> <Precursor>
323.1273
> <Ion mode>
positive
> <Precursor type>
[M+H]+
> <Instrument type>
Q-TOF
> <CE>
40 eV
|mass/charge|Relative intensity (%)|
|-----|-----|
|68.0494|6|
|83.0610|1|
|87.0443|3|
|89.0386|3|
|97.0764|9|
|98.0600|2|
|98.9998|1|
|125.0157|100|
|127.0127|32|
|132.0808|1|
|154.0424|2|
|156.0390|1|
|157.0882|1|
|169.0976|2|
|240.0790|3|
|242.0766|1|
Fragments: 240.0790 C12H15ClNO2+, 125.0157 C7H6Cl+, 68.0494 C4H6N+
Formula: C15H19ClN4O2
Groups: carboxylic acid; tertiary amine; benzene ring; aryl chloride
Smiles: Cn1cc(CN(CCCC(=O)O)Cc2ccccc2Cl)nn1
